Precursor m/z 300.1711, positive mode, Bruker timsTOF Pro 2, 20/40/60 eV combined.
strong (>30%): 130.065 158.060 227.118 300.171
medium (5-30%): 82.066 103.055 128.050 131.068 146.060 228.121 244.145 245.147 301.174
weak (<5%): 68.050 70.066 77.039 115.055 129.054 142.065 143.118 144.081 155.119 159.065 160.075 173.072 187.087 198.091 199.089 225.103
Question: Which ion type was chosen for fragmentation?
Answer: [M+H]+
Question: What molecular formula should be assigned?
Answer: C17H21N3O2
Question: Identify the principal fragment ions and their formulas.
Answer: 244.145 C14H18N3O+; 227.118 C14H15N2O+; 198.091 C13H12NO+; 158.060 C10H8NO+; 146.060 C9H8NO+; 130.065 C9H8N+; 128.050 C9H6N+; 82.066 C5H8N+
Question: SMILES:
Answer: CCC(=O)NC1CCN(Cc2cc(=O)[nH]c3ccccc23)C1
